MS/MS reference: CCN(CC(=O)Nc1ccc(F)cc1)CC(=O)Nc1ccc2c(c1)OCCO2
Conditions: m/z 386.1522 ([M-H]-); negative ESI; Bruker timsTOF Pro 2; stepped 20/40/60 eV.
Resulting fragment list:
94.0300	75
110.0414	793
122.0251	484
150.0566	146
179.0627	152
193.0785	89
207.0940	104
233.0921	30
235.0895	338
247.1092	48
275.1046	236
386.1529	999
CCS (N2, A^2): 196.6
